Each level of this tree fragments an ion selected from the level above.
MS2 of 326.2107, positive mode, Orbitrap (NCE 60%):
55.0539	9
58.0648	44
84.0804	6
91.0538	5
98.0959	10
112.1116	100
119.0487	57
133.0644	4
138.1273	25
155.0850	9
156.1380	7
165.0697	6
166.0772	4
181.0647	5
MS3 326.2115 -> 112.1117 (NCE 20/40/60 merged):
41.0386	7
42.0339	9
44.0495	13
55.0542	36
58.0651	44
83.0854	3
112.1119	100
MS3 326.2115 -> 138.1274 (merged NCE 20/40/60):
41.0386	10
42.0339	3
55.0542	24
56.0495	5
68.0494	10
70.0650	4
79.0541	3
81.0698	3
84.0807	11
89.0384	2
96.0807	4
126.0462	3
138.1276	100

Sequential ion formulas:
C21H28NO2+ -(C14H14O2)-> C7H14N+
C21H28NO2+ -(C12H12O2)-> C9H16N+
1. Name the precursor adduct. [M+H]+
2. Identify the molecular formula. C21H27NO2
3. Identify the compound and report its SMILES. C1CCCCN(CC(O)COc2ccccc2-c2ccccc2)C1
